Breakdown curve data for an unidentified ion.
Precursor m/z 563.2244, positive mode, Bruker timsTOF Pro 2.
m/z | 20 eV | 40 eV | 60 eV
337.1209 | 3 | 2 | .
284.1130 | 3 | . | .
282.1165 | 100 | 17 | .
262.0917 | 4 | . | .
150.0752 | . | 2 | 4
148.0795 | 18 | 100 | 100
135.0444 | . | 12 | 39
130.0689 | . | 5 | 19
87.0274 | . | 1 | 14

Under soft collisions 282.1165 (C14H20NO3S+) leads; under hard collisions 148.0795 (C6H14NOS+) leads.
ADDUCT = [2M+H]+
FORMULA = C14H19NO3S
NAME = 4-(2-hydroxy-5-methylbenzoyl)-5-methyl-1lambda4,4-thiazepan-1-one
SMILES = Cc1ccc(O)c(C(=O)N2CCS(=O)CCC2C)c1
